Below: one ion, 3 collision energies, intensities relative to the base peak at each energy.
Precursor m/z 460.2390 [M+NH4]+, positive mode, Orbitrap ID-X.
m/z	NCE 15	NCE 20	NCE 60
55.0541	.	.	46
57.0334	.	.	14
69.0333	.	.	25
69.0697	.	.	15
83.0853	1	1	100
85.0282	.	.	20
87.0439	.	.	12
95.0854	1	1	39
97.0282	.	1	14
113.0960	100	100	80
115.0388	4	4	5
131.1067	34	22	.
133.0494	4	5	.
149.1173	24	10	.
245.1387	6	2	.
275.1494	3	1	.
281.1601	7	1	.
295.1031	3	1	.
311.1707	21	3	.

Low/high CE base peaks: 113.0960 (C7H13O+) / 83.0853 (C6H11+).
Fragments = 311.1707 C13H27O8+, 149.1173 C7H17O3+, 131.1067 C7H15O2+, 113.0960 C7H13O+, 97.0282 C5H5O2+, 95.0854 C7H11+, 87.0439 C4H7O2+, 85.0282 C4H5O2+
Formula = C18H34O12
Class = Fatty Acyls / Fatty acyl glycosides
Smiles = CC(C)C(O)(CO)CCOC1OC(COC2OCC(O)(CO)C2O)C(O)C(O)C1O
